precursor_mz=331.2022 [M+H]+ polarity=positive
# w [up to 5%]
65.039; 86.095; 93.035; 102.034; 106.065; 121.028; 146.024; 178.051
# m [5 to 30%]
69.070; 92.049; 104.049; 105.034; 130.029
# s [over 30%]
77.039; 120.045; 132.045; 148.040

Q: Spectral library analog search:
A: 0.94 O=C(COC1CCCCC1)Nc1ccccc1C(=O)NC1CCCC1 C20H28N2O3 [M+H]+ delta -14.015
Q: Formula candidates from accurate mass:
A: C12H26N8OS (-0.3 ppm), C19H26N2O3 (+1.8 ppm), C18H31ClO3 (-3.8 ppm), C13H28F2N2O5 (-5.2 ppm), C16H30N2O3S (-8.5 ppm); 26 CHNOPSFCl formulas within 10 ppm
Q: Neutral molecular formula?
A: C19H26N2O3
Q: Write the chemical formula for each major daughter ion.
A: 148.040 C8H6NO2+; 132.045 C8H6NO+; 130.029 C8H4NO+; 120.045 C7H6NO+; 105.034 C7H5O+; 104.049 C7H6N+; 92.049 C6H6N+; 77.039 C6H5+
Q: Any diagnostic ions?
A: 105.034 = benzoyl; 77.039 = phenyl
Q: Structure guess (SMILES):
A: O=C(COC1CCCC1)Nc1ccccc1C(=O)NC1CCCC1
Q: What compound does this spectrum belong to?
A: N-cyclopentyl-2-[2-(cyclopentyloxy)acetamido]benzamide
Q: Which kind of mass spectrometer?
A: Bruker timsTOF Pro 2
Q: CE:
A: 60 eV
Q: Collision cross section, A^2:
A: 187.5
